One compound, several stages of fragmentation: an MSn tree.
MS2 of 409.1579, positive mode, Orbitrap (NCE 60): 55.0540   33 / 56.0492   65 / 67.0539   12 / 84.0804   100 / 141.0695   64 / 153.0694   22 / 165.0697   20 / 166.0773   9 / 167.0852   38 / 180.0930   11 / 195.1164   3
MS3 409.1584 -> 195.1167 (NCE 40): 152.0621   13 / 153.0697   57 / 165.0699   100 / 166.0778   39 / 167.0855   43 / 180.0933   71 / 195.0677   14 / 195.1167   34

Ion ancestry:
C23H25N2O3S+ -(C8H10N2O3S)-> C15H15+
adduct	[M+H]+
formula	C23H24N2O3S
smiles	C1CN(C(=O)Nc2cccc(S(C)(=O)=O)c2)CCC1c1cccc2ccccc12
